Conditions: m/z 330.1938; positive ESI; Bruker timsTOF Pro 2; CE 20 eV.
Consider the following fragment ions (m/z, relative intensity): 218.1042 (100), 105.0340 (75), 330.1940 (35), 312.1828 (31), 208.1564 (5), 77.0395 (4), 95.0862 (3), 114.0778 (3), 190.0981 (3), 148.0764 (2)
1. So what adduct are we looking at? [M+H]+
2. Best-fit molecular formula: C17H23N5O2
3. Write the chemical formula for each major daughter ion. 312.1828 C17H22N5O+, 218.1042 C10H12N5O+, 208.1564 C10H18N5+, 105.0340 C7H5O+, 77.0395 C6H5+
4. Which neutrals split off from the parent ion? H2O (water) to 312.1828
5. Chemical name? N-({2-[(1-hydroxycyclohexyl)methyl]-2H-1,2,3,4-tetrazol-5-yl}methyl)-N-methylbenzamide
6. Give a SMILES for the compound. c1cccc(C(=O)N(C)Cc2nnn(CC3(O)CCCCC3)n2)c1
